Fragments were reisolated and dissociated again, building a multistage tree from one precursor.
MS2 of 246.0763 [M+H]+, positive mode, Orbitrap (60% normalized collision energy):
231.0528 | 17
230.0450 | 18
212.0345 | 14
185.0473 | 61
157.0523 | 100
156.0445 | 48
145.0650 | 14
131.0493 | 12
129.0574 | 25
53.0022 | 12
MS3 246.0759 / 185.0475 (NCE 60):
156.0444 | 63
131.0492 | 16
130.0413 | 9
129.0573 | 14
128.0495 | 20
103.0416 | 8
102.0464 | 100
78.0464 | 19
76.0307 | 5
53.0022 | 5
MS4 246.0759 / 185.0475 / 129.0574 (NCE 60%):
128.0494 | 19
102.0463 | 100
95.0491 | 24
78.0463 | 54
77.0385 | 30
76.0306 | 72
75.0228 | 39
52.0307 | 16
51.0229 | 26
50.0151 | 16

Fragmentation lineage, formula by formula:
C13H12NO4+, minus C2H5O2 gives C11H7NO2+, minus C2O2 gives C9H7N+
Q: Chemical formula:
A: C13H11NO4
Q: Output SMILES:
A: COc1ccccc1-c1ccc(C(=O)O)c(=O)[nH]1
